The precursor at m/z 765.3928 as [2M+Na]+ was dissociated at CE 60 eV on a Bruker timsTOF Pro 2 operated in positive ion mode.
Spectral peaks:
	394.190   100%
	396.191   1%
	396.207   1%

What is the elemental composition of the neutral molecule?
C21H26FN3O2
Identify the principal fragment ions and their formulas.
394.190 C21H26FN3NaO2+
